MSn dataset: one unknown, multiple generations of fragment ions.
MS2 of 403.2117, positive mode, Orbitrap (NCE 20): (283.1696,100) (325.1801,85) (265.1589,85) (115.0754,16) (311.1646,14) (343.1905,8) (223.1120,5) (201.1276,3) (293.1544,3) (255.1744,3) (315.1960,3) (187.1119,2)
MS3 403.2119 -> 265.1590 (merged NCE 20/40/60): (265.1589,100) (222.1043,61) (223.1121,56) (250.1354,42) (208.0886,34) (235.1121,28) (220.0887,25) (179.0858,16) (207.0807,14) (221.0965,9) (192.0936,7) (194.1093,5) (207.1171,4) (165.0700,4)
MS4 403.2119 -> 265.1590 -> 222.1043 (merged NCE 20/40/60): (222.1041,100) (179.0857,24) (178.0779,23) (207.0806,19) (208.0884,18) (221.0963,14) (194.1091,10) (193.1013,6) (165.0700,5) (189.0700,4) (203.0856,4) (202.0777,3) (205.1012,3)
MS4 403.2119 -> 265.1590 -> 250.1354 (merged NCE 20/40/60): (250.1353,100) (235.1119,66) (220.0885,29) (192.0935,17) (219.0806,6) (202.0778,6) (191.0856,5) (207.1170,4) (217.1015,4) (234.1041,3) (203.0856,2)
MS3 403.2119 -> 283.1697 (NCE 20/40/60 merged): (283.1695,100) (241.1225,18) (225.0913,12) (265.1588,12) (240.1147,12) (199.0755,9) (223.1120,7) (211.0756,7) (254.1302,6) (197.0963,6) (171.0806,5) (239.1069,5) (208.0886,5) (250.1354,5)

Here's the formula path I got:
C23H31O6+ -(C4H10O5)-> C19H21O+ -(C3H7)-> C16H14O+
C23H31O6+ -(C4H10O5)-> C19H21O+ -(CH3)-> C18H18O+
C23H31O6+ -(C4H8O4)-> C19H23O2+
State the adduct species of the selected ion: [M+H-H2O]+
Suggest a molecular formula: C23H32O7
Which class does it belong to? Diterpenoids
Which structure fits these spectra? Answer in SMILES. CC(C)c1cc(O)c2c(c1)C(O)C(OC(C)=O)C1C(C)(C(=O)OC)CCC(O)C21C
